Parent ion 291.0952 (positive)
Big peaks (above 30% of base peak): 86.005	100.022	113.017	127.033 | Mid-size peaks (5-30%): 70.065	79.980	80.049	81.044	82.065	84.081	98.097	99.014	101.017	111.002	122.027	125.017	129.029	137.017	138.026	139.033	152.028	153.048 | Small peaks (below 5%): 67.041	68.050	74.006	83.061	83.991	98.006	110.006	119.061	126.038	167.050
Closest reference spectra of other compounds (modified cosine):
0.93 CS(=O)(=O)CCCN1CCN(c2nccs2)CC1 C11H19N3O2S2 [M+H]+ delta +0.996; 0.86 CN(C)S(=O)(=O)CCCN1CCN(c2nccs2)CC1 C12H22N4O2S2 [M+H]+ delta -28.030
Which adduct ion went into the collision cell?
[M+H]+
Anyone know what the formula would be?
C10H18N4O2S2
Which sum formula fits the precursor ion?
C10H19N4O2S2+
Neutral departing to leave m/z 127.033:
C5H12N2O2S
Enter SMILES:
NS(=O)(=O)CCCN1CCN(c2nccs2)CC1
Instrument:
Bruker timsTOF Pro 2
CE:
60 eV
CCS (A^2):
161.7
